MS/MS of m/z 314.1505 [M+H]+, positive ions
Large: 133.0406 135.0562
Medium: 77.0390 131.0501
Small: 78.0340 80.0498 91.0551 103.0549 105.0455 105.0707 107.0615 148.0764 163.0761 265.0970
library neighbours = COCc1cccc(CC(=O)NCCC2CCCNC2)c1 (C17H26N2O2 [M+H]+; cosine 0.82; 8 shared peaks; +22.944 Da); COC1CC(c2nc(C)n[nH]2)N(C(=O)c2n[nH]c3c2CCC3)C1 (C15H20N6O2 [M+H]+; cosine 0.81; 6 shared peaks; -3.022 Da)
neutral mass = 313.1426
candidate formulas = C17H19N3O3 (+1.9 ppm), C13H23F3NO2P (+4.4 ppm), C11H20N7O2P (+5.2 ppm), C17H19F4N (-6.8 ppm), C13H25ClFNO4 (-7.6 ppm); 35 CHNOPSFCl formulas within 10 ppm
formula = C17H19N3O3
fragments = 135.0562 C7H7N2O+, 133.0406 C7H5N2O+, 131.0501 C9H7O+, 107.0615 C6H7N2+, 105.0707 C8H9+, 103.0549 C8H7+, 77.0390 C6H5+
groups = ester; amide; methoxy; benzene ring; pyrazole
name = methyl 3-[2-({1H,4H,5H,6H-cyclopenta[c]pyrazol-3-yl}formamido)ethyl]benzoate
smiles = COC(=O)c1cccc(CCNC(=O)c2n[nH]c3c2CCC3)c1
instrument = Bruker timsTOF Pro 2
collision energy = 40 eV
ccs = 172.6
